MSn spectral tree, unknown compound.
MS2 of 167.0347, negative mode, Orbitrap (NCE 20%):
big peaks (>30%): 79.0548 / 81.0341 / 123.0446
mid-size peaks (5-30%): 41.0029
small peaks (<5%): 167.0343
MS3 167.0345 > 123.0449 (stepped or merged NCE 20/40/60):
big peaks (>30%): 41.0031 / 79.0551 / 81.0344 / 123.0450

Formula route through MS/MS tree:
C8H7O4- -(CO2)-> C7H7O2-
{"adduct": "[M-H]-", "formula": "C8H8O4", "smiles": "Cc1cc(=O)oc(C)c1C(=O)O", "name": "4,6-dimethyl-2-oxo-2H-pyran-5-carboxylic acid"}
